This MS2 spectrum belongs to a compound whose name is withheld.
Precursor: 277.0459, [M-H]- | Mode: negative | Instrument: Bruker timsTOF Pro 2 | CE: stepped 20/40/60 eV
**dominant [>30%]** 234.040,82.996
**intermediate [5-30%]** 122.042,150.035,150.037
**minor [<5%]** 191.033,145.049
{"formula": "C13H11FN2O2S", "smiles": "N(C(=O)c1ccsc1)C(C(N)=O)c1ccc(F)cc1", "name": "2-(4-fluorophenyl)-2-[(thiophen-3-yl)formamido]acetamide"}
